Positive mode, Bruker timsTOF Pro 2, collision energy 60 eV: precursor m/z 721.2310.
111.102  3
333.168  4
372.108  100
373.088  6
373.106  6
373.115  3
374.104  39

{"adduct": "[2M+Na]+", "formula": "C17H20ClN3O3", "fragments": "372.108 C17H20ClN3NaO3+", "smiles": "NC(=O)C1CCCN1CCCNC(=O)c1cc2cc(Cl)ccc2o1", "name": "1-{3-[(5-chloro-1-benzofuran-2-yl)formamido]propyl}pyrrolidine-2-carboxamide"}
